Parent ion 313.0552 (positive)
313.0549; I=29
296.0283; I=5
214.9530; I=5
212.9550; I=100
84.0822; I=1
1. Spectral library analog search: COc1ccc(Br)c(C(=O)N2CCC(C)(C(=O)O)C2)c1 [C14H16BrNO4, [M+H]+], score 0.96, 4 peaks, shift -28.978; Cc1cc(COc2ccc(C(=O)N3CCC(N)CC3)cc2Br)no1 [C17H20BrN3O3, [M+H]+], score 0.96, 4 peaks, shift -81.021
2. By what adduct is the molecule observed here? [M+H]+
3. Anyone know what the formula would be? C13H17BrN2O2
4. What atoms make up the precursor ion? C13H18BrN2O2+
5. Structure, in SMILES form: COc1cc(Br)ccc1C(=O)N1CCC(N)CC1
6. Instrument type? Bruker timsTOF Pro 2
7. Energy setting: 20 eV
8. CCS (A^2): 163.8
